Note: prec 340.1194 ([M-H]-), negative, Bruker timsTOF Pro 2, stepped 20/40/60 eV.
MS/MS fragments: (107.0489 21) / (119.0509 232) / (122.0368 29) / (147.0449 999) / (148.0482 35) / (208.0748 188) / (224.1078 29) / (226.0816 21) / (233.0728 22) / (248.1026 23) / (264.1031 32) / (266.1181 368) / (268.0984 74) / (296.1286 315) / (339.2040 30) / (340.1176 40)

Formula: C19H19NO5
Smiles: Cc1ccc(C2COCCN2Cc2c(C(=O)O)oc3ccccc23)o1
